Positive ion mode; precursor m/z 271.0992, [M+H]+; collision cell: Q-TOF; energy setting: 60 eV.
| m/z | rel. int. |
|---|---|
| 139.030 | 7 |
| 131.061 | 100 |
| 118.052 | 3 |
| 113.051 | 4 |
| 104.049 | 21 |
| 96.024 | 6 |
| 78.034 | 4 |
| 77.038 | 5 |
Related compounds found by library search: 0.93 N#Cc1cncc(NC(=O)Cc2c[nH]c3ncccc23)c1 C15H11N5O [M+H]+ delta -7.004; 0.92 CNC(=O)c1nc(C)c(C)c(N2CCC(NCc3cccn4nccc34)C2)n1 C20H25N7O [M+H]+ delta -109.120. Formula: C14H11FN4O. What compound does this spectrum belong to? N-(5-fluoropyridin-3-yl)-2-{1H-pyrrolo[2,3-b]pyridin-3-yl}acetamide. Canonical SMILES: O=C(Cc1c[nH]c2ncccc12)Nc1cncc(F)c1.
